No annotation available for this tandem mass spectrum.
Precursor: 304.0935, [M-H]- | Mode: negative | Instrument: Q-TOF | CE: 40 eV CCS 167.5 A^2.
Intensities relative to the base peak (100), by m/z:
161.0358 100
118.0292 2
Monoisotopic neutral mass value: 305.1012
Deduce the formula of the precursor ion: C14H14N3O5-
Main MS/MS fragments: 161.0358 C8H5N2O2-
What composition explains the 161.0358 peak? C8H5N2O2-
Which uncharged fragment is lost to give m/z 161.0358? C6H9NO3
Chemical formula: C14H15N3O5
What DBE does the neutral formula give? 9
Substructures: ester; amide; benzene ring; pyrimidine
Structural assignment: CC(OC(=O)CCn1c(=O)[nH]c(=O)c2ccccc21)C(N)=O
